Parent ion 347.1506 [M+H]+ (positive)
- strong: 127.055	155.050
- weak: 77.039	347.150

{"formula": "C20H18N4O2", "precursor_ion": "C20H19N4O2+", "fragments": "155.050 C11H7O+, 127.055 C10H7+", "rdbe": "14", "name": "2-[4-(naphthalene-2-carbonyl)piperazine-1-carbonyl]pyrazine", "smiles": "O=C(c1ccc2ccccc2c1)N1CCN(C(=O)c2cnccn2)CC1", "instrument": "Bruker timsTOF Pro 2", "collision_energy": "20/40/60 eV combined", "ccs": "184.2"}
